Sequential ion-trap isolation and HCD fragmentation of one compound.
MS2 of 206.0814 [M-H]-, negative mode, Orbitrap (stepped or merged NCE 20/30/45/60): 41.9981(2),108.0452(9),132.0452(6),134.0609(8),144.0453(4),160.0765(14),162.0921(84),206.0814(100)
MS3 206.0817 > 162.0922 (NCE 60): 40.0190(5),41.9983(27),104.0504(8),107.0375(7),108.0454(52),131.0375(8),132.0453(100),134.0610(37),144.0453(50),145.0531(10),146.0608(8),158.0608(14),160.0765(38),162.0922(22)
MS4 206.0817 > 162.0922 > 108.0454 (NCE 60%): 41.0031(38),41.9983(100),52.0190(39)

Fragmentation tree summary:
C11H12NO3- -(CO2)-> C10H12NO- -(C4H6)-> C6H6NO-
Q: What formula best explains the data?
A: C11H13NO3
Q: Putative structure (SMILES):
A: O=C(O)c1cc2c([nH]c1=O)CCCCC2
